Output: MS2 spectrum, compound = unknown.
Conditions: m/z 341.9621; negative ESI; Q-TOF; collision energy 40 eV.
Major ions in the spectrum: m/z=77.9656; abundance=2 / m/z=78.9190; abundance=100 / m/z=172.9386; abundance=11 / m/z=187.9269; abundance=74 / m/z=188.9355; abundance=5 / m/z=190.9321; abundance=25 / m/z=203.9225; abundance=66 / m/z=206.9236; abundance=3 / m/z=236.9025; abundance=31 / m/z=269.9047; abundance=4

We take [M-H]-, so the intact neutral weighs 341.9621 + 1.0073 = 342.9694 Da.
Elemental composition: C10H12BrF2NO3S, +1.3 ppm, RDBE 4.
Candidate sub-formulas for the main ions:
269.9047 C6H3BrF2NO2S-, loss of C4H8O
236.9025 C6H3BrFO2S-, loss of C4H8FNO
190.9321 C6H2BrF2-, loss of C4H9NO3S
78.9190 Br-, loss of C10H11F2NO3S; bromide
Fragment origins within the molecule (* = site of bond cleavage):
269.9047 *NS(=O)(=O)c1ccc(F)c(Br)c1F
190.9321 *c1ccc(F)c(Br)c1F
It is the C10H12BrF2NO3S compound drawn as CCC(CO)NS(=O)(=O)c1ccc(F)c(Br)c1F.
